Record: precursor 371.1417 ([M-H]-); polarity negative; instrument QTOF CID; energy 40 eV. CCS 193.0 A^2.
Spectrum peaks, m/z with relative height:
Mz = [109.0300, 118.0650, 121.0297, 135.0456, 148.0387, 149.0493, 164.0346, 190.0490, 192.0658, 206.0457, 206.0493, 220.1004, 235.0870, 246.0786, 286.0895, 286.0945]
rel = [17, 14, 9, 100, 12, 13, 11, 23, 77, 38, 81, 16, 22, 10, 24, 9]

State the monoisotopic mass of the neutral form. 372.1485. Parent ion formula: C20H20FN2O4-. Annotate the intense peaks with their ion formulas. 206.0493 C10H7FN2O2-; 192.0658 C10H10NO3-; 135.0456 C8H7O2-. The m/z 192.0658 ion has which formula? C10H10NO3-. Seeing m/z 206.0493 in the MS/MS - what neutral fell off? C10H13O2. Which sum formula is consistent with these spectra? C20H21FN2O4. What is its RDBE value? 11. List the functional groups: amide; benzene ring; aryl fluoride. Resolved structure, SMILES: CCN(CC(=O)NCc1ccc(F)cc1)C(=O)c1ccc2c(c1)OCCO2.
